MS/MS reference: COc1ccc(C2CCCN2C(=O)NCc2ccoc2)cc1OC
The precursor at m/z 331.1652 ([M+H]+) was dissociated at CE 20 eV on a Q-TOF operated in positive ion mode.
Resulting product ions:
Abundant:
70.0654 [C4H8N+]
Less abundant:
331.1650 [C18H23N2O4+] / 193.0976 [C10H13N2O2+] / 191.1069 [C12H15O2+] / 165.0555
Ion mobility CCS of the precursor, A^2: 176.6
